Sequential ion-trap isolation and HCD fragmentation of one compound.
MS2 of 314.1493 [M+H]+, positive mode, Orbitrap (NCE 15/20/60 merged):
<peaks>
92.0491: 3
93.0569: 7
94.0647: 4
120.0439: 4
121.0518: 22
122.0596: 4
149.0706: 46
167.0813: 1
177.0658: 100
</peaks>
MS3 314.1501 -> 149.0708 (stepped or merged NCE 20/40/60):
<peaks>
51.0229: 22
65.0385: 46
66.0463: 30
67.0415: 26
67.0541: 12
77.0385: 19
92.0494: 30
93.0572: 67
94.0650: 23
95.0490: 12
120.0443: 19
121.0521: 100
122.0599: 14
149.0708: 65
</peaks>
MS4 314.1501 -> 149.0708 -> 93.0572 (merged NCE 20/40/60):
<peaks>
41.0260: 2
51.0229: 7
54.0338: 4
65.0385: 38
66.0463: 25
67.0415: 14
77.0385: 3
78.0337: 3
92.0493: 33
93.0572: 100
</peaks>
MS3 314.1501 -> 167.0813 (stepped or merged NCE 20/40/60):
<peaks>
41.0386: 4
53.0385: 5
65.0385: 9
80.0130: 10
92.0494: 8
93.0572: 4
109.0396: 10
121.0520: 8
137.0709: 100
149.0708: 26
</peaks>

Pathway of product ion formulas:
C17H20N3O3+ -(C9H11NO2)-> C8H9N2O+ -(C2H2NO)-> C6H7N+
formula: C17H19N3O3
smiles: COc1ccc(NC(=O)Cn2nc(C3CC3)ccc2=O)c(C)c1
